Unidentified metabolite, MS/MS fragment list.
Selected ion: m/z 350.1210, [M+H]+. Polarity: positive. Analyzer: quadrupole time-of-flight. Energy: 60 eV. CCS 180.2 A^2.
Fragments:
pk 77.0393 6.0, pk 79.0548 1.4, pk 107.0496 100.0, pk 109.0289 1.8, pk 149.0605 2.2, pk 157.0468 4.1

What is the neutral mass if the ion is [M+H]+? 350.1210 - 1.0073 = 349.1137 Da.
85 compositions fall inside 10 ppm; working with C18H17F2NO4 (+3.3 ppm; RDBE 10).
Interpretation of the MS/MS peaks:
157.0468 C8H7F2O+, loss of C10H11NO3
107.0496 C7H7O+, loss of C11H11F2NO3; hydroxybenzyl
Substructure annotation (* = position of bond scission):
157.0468 *Cc1ccc(OC(F)F)cc1
107.0496 *Cc1ccc(O*)cc1
Compound: CC1Oc2ccccc2OC1C(=O)NCc1ccc(OC(F)F)cc1; Formula: C18H17F2NO4
